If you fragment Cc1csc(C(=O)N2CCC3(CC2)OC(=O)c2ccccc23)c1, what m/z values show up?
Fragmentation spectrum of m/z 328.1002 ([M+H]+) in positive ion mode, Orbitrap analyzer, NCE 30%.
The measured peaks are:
(125.0054, 100) (C6H5OS+)
(142.0321, 14) (C6H8NOS+)
(154.0320, 6) (C7H8NOS+)
(157.0647, 3) (C11H9O+)
(169.0647, 28) (C12H9O+)
(186.0913, 3) (C12H12NO+)
(310.0897, 3) (C18H16NO2S+)
